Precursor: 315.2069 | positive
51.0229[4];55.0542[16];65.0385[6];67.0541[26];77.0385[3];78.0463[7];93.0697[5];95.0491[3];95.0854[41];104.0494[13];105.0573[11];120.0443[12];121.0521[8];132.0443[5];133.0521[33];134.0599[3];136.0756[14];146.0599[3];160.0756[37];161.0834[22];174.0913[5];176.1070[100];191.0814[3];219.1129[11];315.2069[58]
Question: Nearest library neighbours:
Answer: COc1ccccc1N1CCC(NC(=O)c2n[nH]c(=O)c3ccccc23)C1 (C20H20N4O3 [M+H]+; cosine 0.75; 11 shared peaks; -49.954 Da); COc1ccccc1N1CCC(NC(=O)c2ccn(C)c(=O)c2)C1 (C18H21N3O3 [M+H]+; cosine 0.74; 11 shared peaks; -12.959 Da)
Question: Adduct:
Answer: [M+H]+
Question: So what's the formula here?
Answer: C19H26N2O2
Question: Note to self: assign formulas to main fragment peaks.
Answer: 176.1070 C11H14NO+; 161.0834 C10H11NO+; 160.0756 C10H10NO+; 136.0756 C8H10NO+; 133.0521 C8H7NO+; 95.0854 C7H11+; 67.0541 C5H7+; 55.0542 C4H7+
Question: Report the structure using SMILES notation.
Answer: c1(N2CCC(NC(=O)C(C3CC3)C3CC3)C2)ccccc1OC
Question: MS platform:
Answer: Orbitrap ID-X, MSn scans merged into one pseudo-MS2
Question: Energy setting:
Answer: stepped or merged NCE 20/30/40/45/60
